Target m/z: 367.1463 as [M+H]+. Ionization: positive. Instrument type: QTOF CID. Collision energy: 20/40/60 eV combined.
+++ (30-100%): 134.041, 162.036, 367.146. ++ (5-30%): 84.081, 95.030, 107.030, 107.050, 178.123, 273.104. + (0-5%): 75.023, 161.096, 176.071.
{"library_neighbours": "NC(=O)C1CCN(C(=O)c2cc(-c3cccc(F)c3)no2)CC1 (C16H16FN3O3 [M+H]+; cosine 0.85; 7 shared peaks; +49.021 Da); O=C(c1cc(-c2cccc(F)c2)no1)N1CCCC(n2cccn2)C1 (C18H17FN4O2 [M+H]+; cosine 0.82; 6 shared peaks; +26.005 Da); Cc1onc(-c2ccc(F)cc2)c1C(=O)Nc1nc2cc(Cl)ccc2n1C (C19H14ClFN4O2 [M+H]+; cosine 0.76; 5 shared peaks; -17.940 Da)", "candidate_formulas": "C9H22F3N6O4P (-0.5 ppm), C21H19FN2O3 (+2.9 ppm), C11H23N6O6P (-7.2 ppm); 93 CHNOPSFCl formulas within 10 ppm", "formula": "C21H19FN2O3", "precursor_ion": "C21H20FN2O3+", "smiles": "O=C(c1cc(-c2cccc(F)c2)no1)N1CCC(c2ccc(O)cc2)CC1"}
